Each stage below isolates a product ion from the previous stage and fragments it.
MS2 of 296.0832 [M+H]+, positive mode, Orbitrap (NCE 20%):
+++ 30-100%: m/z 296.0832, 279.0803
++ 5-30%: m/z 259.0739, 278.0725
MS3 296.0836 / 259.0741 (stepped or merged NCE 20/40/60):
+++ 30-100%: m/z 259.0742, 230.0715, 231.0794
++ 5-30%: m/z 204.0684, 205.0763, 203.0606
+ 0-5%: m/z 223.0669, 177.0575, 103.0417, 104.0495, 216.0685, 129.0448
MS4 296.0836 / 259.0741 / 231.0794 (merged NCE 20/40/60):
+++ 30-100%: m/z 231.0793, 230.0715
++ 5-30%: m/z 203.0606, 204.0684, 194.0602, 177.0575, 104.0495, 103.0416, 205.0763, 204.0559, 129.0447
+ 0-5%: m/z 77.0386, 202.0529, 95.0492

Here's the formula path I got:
C16H11FN3O2+, minus FH2O gives C16H9N3O+, minus CO gives C15H9N3+
Formula: C16H10FN3O2
Smiles: O=Nc1c(-c2c(O)[nH]c3ccc(F)cc23)[nH]c2ccccc12
Name: 5'-fluoroindirubinoxime
